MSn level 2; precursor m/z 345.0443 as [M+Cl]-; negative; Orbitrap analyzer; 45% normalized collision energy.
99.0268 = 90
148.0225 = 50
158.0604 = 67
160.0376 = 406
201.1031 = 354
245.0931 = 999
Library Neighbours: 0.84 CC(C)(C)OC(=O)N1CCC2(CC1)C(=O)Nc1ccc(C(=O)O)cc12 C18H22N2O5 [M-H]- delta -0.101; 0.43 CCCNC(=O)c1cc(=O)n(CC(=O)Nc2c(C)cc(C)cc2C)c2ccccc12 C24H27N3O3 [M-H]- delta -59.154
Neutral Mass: 310.0752
Formula: C15H13F3N2S
